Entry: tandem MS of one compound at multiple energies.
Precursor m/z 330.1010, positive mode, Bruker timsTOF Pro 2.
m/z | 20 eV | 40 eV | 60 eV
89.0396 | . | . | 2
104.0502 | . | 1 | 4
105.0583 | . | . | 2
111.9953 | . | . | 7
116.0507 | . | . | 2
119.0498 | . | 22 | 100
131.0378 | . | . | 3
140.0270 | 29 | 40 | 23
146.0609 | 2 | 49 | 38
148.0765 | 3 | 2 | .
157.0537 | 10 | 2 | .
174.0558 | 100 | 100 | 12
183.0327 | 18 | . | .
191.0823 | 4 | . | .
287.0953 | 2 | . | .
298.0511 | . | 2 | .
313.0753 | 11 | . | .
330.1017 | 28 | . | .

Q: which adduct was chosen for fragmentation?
[M+H]+
Note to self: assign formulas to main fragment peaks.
313.0753 C17H14ClN2O2+, 183.0327 C8H8ClN2O+, 174.0558 C10H8NO2+, 157.0537 C7H10ClN2+, 146.0609 C9H8NO+, 140.0270 C7H7ClN+
Predicted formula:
C17H16ClN3O2
SMILES:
COc1ccc2[nH]c(C(=O)NC(C)c3ccc(Cl)cn3)cc2c1
What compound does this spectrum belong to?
N-[(1S)-1-(5-chloropyridin-2-yl)ethyl]-5-methoxy-1H-indole-2-carboxamide
